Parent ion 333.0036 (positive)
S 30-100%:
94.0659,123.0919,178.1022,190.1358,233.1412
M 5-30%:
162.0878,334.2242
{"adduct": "[M+H]+", "neutral_mass": "331.9972", "formula": "C12H11BrF2N2O2", "smiles": "NC(=O)C1CC(F)CN1C(=O)c1ccc(Br)c(F)c1", "instrument": "Bruker timsTOF Pro 2", "collision_energy": "stepped 20/40/60 eV", "ccs": "182.6"}
